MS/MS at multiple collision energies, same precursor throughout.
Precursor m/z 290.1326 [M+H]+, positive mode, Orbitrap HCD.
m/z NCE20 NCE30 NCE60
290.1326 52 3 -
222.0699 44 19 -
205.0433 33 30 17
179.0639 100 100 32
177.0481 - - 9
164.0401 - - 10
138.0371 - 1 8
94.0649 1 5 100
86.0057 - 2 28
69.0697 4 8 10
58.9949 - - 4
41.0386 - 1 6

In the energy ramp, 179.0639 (C9H11N2S+) starts as the base peak and 94.0649 (C6H8N+) ends as it.
FORMULA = C15H19N3OS
SMILES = Cc1cc(C(=O)NC2(C)CCC2)c(C)n1-c1nccs1
